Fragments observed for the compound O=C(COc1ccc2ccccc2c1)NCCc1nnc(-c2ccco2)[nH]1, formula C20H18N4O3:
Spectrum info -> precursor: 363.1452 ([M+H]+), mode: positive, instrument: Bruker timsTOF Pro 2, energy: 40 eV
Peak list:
<5%: 144.057 / 189.078 / 196.077 / 219.088 | 5-30%: 127.055 / 129.070 / 134.072 / 149.059 / 150.067 / 157.065 / 177.078 / 179.093 / 191.094 | >30%: 161.059 / 162.067
Collision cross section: 183.4
